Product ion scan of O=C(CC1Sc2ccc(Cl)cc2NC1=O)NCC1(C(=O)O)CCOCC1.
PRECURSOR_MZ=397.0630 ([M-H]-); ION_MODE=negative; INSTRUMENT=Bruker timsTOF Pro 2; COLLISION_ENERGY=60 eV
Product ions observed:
183.9629 (3) <C7H3ClNOS->, 167.9676 (7) <C7H3ClNS->, 158.0821 (5) <C7H12NO3->, 157.9838 (100) <C6H5ClNS->, 122.0071 (6) <C6H4NS->, 96.0091 (10) <C4H2NO2->
